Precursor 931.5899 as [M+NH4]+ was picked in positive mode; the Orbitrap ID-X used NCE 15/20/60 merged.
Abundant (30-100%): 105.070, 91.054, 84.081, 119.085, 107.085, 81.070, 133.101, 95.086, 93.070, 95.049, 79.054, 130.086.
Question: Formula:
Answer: C51H79NO13
